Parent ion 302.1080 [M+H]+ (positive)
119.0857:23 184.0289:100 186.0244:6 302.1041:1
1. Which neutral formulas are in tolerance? C14H15N5OS (+3.3 ppm), C10H23NO5S2 (-3.5 ppm), C11H19N5OS2 (-7.9 ppm); 37 CHNOPSFCl formulas within 10 ppm
2. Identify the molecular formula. C14H15N5OS
3. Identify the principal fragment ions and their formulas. 184.0289 C5H6N5OS+; 119.0857 C9H11+
4. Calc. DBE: 10
5. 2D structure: Cc1cccc(C(C)Sc2nnc3nc(O)c(C)nn23)c1
6. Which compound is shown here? 6-methyl-3-{[1-(3-methylphenyl)ethyl]sulfanyl}-[1,2,4]triazolo[4,3-b][1,2,4]triazin-7-ol
7. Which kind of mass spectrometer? Bruker timsTOF Pro 2
8. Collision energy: 20 eV
9. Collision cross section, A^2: 167.0
